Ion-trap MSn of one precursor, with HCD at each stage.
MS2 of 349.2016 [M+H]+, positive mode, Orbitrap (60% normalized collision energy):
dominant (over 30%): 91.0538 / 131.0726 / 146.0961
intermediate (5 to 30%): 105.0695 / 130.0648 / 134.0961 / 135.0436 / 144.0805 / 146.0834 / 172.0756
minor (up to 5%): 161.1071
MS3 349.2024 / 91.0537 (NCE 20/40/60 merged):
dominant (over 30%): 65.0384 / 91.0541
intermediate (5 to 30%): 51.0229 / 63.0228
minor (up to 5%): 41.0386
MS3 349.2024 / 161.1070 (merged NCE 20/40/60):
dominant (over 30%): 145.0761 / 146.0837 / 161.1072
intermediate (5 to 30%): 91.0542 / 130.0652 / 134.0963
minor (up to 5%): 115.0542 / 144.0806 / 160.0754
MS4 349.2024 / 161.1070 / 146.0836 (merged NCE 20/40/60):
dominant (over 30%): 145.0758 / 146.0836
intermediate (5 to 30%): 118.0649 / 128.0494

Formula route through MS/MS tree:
C21H25N4O+, minus C14H18N4O gives C7H7+
{"formula": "C21H24N4O", "smiles": "Cc1ccc(-n2cc(C(=O)NC(C)CCc3ccccc3)nn2)cc1C"}
